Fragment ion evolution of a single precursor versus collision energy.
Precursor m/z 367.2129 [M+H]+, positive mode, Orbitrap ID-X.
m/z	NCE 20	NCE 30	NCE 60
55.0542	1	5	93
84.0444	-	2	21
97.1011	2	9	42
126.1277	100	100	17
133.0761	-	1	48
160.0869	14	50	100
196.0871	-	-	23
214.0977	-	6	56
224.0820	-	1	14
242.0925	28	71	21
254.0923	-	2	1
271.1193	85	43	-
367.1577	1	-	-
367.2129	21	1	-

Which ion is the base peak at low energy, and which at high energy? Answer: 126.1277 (C8H16N+) and 160.0869 (C9H10N3+), respectively.
- Formula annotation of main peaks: 271.1193 C14H15N4O2+, 242.0925 C13H12N3O2+, 224.0820 C13H10N3O+, 214.0977 C12H12N3O+, 196.0871 C12H10N3+, 160.0869 C9H10N3+, 133.0761 C8H9N2+, 126.1277 C8H16N+
- Molecular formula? C21H26N4O2
- Top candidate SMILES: CC1CCC(N2CC(C(=O)Nc3cn[nH]c3-c3ccccc3)CC2=O)CC1
